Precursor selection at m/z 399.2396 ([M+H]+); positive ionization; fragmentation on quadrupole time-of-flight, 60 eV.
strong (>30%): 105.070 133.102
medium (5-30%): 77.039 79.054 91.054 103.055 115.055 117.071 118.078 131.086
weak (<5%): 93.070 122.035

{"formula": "C22H30N4O3", "smiles": "CC1CN(C(=O)Nc2ccnn2Cc2ccc(C(C)C)cc2)CC2(CCOC2)O1"}
